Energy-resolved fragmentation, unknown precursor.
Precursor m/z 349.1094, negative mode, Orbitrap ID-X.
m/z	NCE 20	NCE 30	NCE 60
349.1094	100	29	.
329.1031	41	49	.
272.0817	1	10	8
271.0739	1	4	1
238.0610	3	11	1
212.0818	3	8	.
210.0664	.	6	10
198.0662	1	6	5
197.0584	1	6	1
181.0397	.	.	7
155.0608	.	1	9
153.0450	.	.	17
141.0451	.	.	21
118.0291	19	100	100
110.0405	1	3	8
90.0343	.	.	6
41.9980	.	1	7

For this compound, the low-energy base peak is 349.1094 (C19H14FN4O2-) and the high-energy base peak is 118.0291 (C7H4NO-).
Adduct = [M-H]-
Formula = C19H15FN4O2
Smiles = c1(-c2nnc(C)o2)ccc2ccn(CC(=O)Nc3ccccc3F)c2c1
